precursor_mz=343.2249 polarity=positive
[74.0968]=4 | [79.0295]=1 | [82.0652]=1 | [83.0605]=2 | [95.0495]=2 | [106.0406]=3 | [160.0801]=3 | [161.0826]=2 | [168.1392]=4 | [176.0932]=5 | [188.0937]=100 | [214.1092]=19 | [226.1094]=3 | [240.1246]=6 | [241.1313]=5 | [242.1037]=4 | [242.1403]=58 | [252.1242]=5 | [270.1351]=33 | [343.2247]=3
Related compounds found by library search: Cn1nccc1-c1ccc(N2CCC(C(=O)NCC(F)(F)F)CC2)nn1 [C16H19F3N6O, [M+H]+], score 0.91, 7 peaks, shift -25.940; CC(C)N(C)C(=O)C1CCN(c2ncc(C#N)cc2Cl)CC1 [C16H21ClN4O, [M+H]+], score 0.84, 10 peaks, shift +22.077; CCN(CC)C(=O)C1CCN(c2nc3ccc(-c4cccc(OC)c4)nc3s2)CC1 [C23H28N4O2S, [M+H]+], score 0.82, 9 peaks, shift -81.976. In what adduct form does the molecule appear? [M+H]+. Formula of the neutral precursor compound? C18H26N6O. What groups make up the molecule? amide; piperidine; pyrazole. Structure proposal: CCN(CC)C(=O)C1CCN(c2ccc(-n3ccc(C)n3)nn2)CC1. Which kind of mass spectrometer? Bruker timsTOF Pro 2. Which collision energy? 40 eV. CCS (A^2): 187.7.
